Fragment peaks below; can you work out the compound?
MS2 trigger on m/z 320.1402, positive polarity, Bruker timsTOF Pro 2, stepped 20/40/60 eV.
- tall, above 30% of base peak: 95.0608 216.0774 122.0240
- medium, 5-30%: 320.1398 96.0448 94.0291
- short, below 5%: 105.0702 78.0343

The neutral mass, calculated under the [M+H]+ assumption, is 320.1402 - 1.0073 = 319.1329 Da.
42 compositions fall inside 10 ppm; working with C19H17N3O2 (+2.7 ppm; RDBE 13).
Can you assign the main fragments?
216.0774 C11H10N3O2+, loss of C8H8
122.0240 C6H4NO2+, loss of C13H14N2
96.0448 C5H6NO+, loss of C14H12N2O
95.0608 C5H7N2+, loss of C14H11NO2
94.0291 C5H4NO+, loss of C14H14N2O
Annotation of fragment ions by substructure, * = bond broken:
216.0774 *Oc1ccc(C(=O)Nc2ccncc2)cn1
122.0240 *Oc1ccc(C(*)=O)cn1
96.0448 *Oc1ccc(*)cn1
95.0608 *Nc1ccncc1
Best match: CC(Oc1ccc(C(=O)Nc2ccncc2)cn1)c1ccccc1 [C19H17N3O2]
Some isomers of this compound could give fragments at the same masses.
